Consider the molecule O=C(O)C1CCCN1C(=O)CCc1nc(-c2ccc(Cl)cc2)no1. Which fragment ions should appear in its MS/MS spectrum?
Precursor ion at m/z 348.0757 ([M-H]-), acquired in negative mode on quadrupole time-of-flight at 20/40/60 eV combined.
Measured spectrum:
**Large (over 30%)** 114.056 348.075
**Medium (5 to 30%)** 192.010 304.086
**Small (up to 5%)** 112.076 233.014
CCS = 189.3
